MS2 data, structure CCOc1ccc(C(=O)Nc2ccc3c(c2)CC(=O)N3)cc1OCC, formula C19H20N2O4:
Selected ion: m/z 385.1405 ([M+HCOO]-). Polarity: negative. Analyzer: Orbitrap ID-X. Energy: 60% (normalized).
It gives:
309.089=0.13 <C17H13N2O4->|295.073=0.20 <C16H11N2O4->|281.057=1.00 <C15H9N2O4->|280.049=0.12 <C15H8N2O4->|173.036=0.56 <C9H5N2O2->|146.049=0.55 <C8H6N2O->|105.022=0.27|44.998=0.25
